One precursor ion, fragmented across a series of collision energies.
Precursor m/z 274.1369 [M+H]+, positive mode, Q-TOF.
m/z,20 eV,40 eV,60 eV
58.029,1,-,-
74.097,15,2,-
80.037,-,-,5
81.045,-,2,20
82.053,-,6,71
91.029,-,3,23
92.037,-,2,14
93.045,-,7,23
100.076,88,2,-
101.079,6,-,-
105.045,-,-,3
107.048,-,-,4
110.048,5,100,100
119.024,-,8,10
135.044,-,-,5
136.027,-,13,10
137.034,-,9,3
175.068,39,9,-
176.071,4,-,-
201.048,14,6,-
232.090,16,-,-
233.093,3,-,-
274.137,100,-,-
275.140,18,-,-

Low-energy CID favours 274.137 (C12H18F2N3O2+), whereas high-energy CID favours 110.048 (C5H6N2O+).
{"fragments": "232.090 C9H12F2N3O2+; 201.048 C8H7F2N2O2+; 175.068 C7H9F2N2O+; 136.027 C6H4N2O2+; 119.024 C6H3N2O+; 110.048 C5H6N2O+; 100.076 C5H10NO+; 93.045 C5H5N2+", "formula": "C12H17F2N3O2", "smiles": "CC(C)N(C)C(=O)Nc1cccnc1OCC(F)F"}
